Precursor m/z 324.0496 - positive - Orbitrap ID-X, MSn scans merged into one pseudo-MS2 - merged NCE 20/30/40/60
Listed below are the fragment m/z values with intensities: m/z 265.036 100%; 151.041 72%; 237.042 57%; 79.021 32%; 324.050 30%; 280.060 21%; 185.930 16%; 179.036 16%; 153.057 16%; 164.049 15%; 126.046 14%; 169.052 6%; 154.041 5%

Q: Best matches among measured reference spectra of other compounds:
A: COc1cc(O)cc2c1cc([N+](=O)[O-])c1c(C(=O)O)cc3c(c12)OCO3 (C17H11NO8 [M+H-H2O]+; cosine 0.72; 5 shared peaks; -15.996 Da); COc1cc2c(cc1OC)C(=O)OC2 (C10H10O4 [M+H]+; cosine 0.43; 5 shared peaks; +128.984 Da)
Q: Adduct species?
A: [M+H-H2O]+
Q: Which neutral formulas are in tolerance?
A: C17H11NO7 (-1.9 ppm), C9H13ClFN5O6 (-2.8 ppm), C18H15NO2S2 (-4.5 ppm); 52 CHNOPSFCl formulas within 5 ppm
Q: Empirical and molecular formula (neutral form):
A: C17H11NO7
Q: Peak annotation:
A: 280.060 C16H10NO4+; 265.036 C15H7NO4+; 237.042 C14H7NO3+
Q: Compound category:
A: Benzenoids > Phenanthrenes and derivatives > Aristolochic acids and derivatives
Q: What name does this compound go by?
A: Aristolochic acid
Q: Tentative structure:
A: [N+](=O)([O-])c1cc2c(OC)cccc2c2c3c(cc(C(=O)O)c12)OCO3
Q: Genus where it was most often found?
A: Aristolochia
